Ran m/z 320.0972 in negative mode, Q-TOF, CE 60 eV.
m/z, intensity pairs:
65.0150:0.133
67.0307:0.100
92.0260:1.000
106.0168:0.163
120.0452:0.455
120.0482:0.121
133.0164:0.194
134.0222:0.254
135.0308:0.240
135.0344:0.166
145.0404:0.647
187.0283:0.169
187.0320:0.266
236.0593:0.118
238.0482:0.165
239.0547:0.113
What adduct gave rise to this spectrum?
[M-H]-
Formula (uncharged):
C14H13F2N5O2
Proposed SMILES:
CN(Cc1ccc(OC(F)F)cc1)c1nc(=O)c2cn[nH]c2[nH]1
